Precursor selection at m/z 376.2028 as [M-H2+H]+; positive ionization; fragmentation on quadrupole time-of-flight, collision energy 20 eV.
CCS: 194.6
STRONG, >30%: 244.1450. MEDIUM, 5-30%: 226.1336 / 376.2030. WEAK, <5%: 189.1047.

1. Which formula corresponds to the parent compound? C23H27N3O2
2. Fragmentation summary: 244.1450 C14H18N3O+, 226.1336 C14H16N3+
3. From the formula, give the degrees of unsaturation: 12
4. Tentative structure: O=C(NC1CCN(C(=O)CCc2ccccc2)C1)c1ccc2c(n1)CCCC2
